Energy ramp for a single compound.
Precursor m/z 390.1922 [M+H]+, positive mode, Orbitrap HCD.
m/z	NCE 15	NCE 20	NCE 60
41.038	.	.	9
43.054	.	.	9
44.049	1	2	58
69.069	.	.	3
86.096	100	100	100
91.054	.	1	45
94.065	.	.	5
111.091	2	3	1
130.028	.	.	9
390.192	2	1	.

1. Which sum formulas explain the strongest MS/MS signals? 91.054 C7H7+; 86.096 C5H12N+; 44.049 C2H6N+
2. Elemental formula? C22H23N5O2
3. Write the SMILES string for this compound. CC(C)CC(N)c1noc(-c2nn(Cc3ccccc3)c(=O)c3ccccc23)n1
